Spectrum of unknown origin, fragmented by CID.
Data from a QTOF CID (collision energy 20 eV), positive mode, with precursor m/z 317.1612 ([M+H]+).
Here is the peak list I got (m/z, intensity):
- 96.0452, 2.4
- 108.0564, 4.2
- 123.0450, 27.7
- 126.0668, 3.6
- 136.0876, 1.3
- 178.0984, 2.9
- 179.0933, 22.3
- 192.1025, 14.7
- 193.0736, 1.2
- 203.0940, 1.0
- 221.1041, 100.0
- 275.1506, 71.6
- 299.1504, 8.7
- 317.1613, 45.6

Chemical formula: C16H20N4O3. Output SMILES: CC(=O)Nc1ccn(C2CCN(C(=O)c3cc(C)c(C)o3)C2)n1.
